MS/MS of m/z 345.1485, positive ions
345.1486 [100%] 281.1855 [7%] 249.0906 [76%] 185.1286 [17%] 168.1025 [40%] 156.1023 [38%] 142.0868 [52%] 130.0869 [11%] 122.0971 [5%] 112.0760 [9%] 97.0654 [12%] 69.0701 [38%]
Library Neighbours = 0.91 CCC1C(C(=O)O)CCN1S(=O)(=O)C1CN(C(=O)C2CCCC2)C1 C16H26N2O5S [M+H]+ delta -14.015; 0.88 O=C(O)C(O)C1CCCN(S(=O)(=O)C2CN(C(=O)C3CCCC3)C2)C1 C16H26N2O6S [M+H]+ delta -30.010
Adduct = [M+H]+
Formula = C15H24N2O5S
Fragments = 249.0906 C9H17N2O4S+, 130.0869 C6H12NO2+, 122.0971 C8H12N+, 112.0760 C6H10NO+, 97.0654 C6H9O+, 69.0701 C5H9+
Groups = carboxylic acid, amide, sulfonamide, pyrrolidine
Smiles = CC1CN(S(=O)(=O)C2CN(C(=O)C3CCCC3)C2)CC1C(=O)O
Instrument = Bruker timsTOF Pro 2
Collision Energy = stepped 20/40/60 eV
Ccs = 180.5
